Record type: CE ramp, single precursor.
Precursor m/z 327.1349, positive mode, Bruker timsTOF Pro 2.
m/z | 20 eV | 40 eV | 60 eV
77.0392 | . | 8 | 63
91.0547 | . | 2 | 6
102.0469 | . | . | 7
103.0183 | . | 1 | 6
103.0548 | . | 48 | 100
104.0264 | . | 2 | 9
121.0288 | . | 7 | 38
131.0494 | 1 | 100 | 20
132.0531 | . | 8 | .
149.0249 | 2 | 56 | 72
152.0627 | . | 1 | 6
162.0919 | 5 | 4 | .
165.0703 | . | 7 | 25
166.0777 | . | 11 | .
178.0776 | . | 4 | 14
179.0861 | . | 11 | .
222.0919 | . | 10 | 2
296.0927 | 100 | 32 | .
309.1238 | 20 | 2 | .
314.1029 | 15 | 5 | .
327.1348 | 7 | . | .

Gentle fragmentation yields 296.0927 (C17H14NO4+) as the main ion, while stronger fragmentation makes 103.0548 (C8H7+) the main ion.
- Precursor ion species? [M+H]+
- Which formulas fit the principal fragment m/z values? 309.1238 C18H17N2O3+; 296.0927 C17H14NO4+; 222.0919 C15H12NO+; 149.0249 C8H5O3+; 131.0494 C9H7O+; 121.0288 C7H5O2+; 103.0548 C8H7+; 77.0392 C6H5+
- Formula: C18H18N2O4
- SMILES: CNC(=O)c1cccc(CCNC(=O)c2ccc(C(=O)O)cc2)c1
